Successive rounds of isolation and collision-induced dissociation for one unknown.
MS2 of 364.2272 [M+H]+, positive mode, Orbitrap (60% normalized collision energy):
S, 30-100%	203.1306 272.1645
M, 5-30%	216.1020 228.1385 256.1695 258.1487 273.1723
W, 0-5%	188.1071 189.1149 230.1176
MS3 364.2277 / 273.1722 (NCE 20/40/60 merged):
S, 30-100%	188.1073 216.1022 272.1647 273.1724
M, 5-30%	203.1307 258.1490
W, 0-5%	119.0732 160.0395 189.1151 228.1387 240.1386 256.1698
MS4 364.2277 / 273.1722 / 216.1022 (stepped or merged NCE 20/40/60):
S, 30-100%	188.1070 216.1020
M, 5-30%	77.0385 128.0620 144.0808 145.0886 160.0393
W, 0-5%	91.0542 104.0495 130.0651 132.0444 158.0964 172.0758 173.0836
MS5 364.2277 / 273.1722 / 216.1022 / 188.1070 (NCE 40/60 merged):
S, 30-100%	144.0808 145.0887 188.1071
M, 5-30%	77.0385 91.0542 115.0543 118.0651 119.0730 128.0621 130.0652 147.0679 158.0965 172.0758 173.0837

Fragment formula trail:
C24H30NO2+, minus C7H7 gives C17H23NO2+, minus C4H9 gives C13H14NO2+, minus CO gives C12H14NO+
formula: C24H29NO2
smiles: C1C2=C(C(=O)CC1(C)C)C(Cc1ccccc1)C1=C(CC(C)(C)CC1=O)N2
